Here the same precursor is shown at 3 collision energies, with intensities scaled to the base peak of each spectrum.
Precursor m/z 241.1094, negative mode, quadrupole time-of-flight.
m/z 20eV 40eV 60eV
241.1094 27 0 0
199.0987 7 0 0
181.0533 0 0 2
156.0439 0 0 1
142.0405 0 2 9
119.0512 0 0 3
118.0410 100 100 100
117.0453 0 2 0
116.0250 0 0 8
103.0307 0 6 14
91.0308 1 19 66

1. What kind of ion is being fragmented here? [M-H]-
2. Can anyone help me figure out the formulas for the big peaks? 118.0410 C6H4N3-, 103.0307 C6H3N2-, 91.0308 C5H3N2-
3. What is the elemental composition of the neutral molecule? C13H14N4O
4. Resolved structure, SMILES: N#Cc1ccc(NC2CC(=O)N(C3CC3)C2)cn1
